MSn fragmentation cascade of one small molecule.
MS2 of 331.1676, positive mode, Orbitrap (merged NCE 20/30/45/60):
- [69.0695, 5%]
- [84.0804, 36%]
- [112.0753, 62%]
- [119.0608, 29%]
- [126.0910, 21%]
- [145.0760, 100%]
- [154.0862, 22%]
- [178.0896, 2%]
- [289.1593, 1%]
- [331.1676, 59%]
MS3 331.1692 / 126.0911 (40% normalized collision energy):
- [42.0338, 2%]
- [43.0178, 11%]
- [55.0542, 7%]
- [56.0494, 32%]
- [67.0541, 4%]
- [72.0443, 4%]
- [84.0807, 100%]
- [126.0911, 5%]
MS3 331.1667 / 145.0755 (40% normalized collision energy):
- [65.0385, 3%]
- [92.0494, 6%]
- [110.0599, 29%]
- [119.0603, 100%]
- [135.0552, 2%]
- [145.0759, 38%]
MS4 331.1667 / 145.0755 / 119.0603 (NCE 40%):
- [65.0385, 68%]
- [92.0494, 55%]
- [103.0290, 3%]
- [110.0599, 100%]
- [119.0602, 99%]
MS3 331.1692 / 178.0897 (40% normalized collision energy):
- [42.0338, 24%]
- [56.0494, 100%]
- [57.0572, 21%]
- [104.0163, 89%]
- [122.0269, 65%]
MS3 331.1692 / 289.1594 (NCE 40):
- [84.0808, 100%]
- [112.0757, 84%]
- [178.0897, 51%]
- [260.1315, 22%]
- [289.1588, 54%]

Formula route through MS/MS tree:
C15H27N2O4S+, minus C8H15NO3S gives C7H12NO+
C15H27N2O4S+, minus C6H18O4S gives C9H9N2+, minus C2H2 gives C7H7N2+
C15H27N2O4S+, minus C8H11NO2 gives C7H16NO2S+
C15H27N2O4S+, minus C2H2O gives C13H25N2O3S+
- Adduct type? [M+H]+
- Give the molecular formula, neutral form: C15H26N2O4S
- Connectivity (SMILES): CC(=O)N1CCCC(C(=O)N2CCC(C)(C)S(=O)(=O)CC2)C1
